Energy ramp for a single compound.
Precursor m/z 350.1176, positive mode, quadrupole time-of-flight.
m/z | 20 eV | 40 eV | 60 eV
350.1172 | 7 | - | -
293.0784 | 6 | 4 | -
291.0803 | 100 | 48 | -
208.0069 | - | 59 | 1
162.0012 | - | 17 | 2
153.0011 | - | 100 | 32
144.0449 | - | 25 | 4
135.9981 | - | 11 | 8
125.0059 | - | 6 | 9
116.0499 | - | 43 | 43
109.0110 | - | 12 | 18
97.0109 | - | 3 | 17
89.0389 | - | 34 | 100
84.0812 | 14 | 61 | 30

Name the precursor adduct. [M+H]+
What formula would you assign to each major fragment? 291.0803 C14H15N2O3S+; 208.0069 C9H6NO3S+; 162.0012 C8H4NOS+; 153.0011 C7H5O2S+; 144.0449 C9H6NO+; 116.0499 C8H6N+; 97.0109 C5H5S+; 84.0812 C5H10N+
Elemental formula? C16H19N3O4S
Assigned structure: CNC(=O)C1CCCCN1S(=O)(=O)c1ccccc1-c1ccno1
